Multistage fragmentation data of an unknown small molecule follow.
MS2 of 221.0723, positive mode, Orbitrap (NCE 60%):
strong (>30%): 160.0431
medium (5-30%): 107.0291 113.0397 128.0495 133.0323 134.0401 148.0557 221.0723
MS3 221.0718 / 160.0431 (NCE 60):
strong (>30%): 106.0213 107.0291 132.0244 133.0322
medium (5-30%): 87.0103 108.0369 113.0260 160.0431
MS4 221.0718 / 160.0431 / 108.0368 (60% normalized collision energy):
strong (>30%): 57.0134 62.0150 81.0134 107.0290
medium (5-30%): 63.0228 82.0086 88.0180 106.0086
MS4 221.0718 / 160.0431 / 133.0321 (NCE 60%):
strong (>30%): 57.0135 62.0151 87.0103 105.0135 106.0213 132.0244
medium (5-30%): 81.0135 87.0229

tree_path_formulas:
C11H10FN2O2+, minus C2H5O2 gives C9H5FN2+, minus C2N2 gives C7H5F+
C11H10FN2O2+, minus C2H5O2 gives C9H5FN2+, minus CHN gives C8H4FN+
Q: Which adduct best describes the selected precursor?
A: [M+H]+
Q: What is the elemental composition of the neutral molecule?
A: C11H9FN2O2
Q: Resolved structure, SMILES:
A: Cc1cc(C(=O)O)nn1-c1cccc(F)c1
